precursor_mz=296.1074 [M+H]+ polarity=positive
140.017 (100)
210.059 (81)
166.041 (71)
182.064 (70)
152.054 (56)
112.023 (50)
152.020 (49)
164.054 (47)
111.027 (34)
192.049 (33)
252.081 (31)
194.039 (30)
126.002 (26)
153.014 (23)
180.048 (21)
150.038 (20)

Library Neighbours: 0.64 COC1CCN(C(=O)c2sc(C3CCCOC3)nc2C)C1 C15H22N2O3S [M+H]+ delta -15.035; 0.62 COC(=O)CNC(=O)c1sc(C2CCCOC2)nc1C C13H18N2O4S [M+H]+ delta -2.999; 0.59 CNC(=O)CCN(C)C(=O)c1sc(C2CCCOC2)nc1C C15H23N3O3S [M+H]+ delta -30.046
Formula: C13H17N3O3S
Fragments: 182.064 C9H12NOS+, 152.054 C8H10NS+, 140.017 C6H6NOS+
Rdbe: 7
Smiles: COCc1noc(-c2sc(C3CCCOC3)nc2C)n1
Instrument: Bruker timsTOF Pro 2
Collision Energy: 40 eV
Ccs: 170.6
